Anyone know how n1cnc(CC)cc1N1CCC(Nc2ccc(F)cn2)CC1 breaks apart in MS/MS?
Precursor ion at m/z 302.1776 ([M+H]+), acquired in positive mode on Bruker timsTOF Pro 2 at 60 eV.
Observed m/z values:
{80.051 116 = C5H6N+ / 94.055 100 / 96.026 93 = C5H3FN+ / 107.062 236 = C6H7N2+ / 108.069 288 / 121.066 175 = C6H7N3+ / 124.088 28 = C6H10N3+ / 131.061 25 = C8H7N2+ / 134.073 32 = C7H8N3+ / 135.091 58 / 136.088 999 = C7H10N3+ / 147.080 43 = C8H9N3+ / 148.088 106 = C8H10N3+ / 150.103 38 = C8H12N3+ / 151.068 106 = C8H8FN2+ / 162.103 156 = C9H12N3+ / 174.104 27 = C10H12N3+ / 176.120 36 = C10H14N3+ / 190.135 114 = C11H16N3+}
